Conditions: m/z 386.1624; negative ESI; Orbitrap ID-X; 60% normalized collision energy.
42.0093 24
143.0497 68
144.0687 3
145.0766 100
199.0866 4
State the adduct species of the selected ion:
[M-H]-
What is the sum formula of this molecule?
C22H21N5O2
Annotated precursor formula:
C22H20N5O2-
Interpreted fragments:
143.0497 C10H7O-
Functional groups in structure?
amide, benzene ring
Identify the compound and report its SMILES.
c1(C)ccc(-n2nnnc2CNC(=O)COc2ccc3ccccc3c2)cc1C
